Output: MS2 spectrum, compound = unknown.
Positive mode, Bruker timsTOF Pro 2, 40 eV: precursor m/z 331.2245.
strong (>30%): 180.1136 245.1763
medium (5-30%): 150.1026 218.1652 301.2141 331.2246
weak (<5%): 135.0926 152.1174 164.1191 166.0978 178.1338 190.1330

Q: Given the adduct [M+H]+, what is the neutral mass? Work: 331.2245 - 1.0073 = 330.2172 Da.
18 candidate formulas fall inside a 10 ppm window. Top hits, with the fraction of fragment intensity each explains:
C17H26N6O +1.3 ppm, 100%
C16H30N2O5 +5.3 ppm, 93%
C21H30O3 -6.9 ppm, 47%
A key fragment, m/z 152.1174, matches C8H14N3+ derived from C17H26N6O and has no counterpart in C16H30N2O5.
Fragment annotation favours C17H26N6O, with a +1.3 ppm error and RDBE of 8.
Which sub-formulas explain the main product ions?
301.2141 C16H25N6+, loss of formaldehyde (CH2O)
218.1652 C13H20N3+, loss of C4H7N3O
190.1330 C11H16N3+, loss of C6H11N3O
180.1136 C9H14N3O+, loss of C8H13N3
150.1026 C8H12N3+, loss of C9H15N3O
Cleaved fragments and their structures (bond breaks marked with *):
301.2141 *c1nnc(C2CCCN(c3cc(CC)nc(CC)n3)C2)n1C
218.1652 *C1CCCN(c2cc(CC)nc(CC)n2)C1
180.1136 *CCCC(C*)c1nnc(CO)n1C
150.1026 *N(*)c1cc(CC)nc(CC)n1
The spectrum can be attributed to {5-[1-(2,6-diethylpyrimidin-4-yl)piperidin-3-yl]-4-methyl-4H-1,2,4-triazol-3-yl}methanol, C17H26N6O, CCc1cc(N2CCCC(c3nnc(CO)n3C)C2)nc(CC)n1.
